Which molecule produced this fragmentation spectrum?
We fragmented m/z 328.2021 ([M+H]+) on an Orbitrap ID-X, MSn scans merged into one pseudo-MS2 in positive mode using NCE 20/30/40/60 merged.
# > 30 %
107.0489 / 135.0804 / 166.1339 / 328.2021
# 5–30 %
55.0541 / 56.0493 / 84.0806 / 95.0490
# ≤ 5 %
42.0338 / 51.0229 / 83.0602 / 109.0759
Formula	C19H25N3O2
Smiles	CCOc1ccc(CC(=O)N2CCC(c3ccnn3C)CC2)cc1
